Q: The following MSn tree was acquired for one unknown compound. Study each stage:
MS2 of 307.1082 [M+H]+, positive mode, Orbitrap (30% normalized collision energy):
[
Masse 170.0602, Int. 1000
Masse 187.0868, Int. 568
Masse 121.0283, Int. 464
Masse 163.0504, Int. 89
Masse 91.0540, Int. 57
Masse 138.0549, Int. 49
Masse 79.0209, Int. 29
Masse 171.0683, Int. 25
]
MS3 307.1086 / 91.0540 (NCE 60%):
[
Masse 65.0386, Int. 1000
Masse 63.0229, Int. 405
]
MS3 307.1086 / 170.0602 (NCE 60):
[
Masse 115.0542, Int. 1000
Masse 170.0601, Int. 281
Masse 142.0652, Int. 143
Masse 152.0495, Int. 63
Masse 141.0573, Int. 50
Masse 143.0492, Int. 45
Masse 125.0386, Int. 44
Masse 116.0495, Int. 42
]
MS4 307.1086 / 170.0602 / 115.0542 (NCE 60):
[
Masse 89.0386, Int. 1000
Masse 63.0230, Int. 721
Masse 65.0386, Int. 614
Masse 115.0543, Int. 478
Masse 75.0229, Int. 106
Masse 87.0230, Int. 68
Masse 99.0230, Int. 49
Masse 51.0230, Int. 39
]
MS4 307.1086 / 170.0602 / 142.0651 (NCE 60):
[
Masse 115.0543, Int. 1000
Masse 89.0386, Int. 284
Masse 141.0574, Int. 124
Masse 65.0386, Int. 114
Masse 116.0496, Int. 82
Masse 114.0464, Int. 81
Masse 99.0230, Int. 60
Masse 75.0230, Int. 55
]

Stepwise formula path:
C18H15N2O3+, minus C7H7NO2 gives C11H8NO+, minus C2HNO gives C9H7+
C18H15N2O3+, minus C7H7NO2 gives C11H8NO+, minus CO gives C10H8N+
formula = C18H14N2O3
name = HNASH
smiles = O=C(NN=Cc1c(O)ccc2ccccc12)c1ccccc1O
